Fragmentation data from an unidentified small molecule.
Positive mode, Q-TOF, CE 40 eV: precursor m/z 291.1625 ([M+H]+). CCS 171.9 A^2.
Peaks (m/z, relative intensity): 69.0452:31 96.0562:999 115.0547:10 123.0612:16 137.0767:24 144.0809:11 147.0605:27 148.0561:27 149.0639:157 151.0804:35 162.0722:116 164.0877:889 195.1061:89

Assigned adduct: [M+H]+. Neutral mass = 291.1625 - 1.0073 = 290.1552 Da.
10 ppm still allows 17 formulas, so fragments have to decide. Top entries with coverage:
C12H20F2N4O2 -0.7 ppm, 56%
C15H19FN4O +3.2 ppm, 100%
C8H16F2N10 +8.5 ppm, 95%
C10H22N6O2S +9.4 ppm, 91%
With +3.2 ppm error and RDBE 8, C15H19FN4O fits the fragments better than the alternatives.
Annotated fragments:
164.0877 C10H11FN+, loss of C5H9N3O
162.0722 C10H9FN+, loss of C5H11N3O
151.0804 C9H10FN+, loss of C6H10N3O
149.0639 C9H8FN+, loss of C6H12N3O
96.0562 C4H6N3+, loss of C11H14FNO
The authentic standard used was 2-(4-fluoro-3-methylphenyl)-4-[(2-methyl-2H-1,2,3-triazol-4-yl)methyl]morpholine, C15H19FN4O, SMILES Cc1cc(C2CN(Cc3cnn(C)n3)CCO2)ccc1F.
